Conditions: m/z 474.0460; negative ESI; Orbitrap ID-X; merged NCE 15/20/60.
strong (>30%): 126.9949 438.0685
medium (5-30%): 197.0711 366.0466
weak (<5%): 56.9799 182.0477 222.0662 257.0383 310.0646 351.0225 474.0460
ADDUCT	[M+Cl]-
FORMULA	C22H18ClN3O3S
SMILES	CC(Oc1cccc(Cl)c1)C(=O)Nc1ccc2c(c1)Sc1ncccc1C(=O)N2C
